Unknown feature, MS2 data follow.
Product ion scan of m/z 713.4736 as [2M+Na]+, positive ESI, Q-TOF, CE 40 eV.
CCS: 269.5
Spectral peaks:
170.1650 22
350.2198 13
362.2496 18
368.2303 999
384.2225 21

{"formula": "C20H31N3O2", "smiles": "CN1CCN(CC(O)CN(C)C(=O)CC2CCc3ccccc32)CC1"}
